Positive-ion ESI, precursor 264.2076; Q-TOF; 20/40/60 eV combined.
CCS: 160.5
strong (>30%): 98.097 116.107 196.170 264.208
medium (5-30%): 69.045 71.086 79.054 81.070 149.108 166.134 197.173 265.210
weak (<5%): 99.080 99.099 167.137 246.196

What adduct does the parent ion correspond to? [M+H]+. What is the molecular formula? C15H25N3O. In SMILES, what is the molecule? c1ccn(C2CCCCC2NC(=O)C(CC)CC)n1.
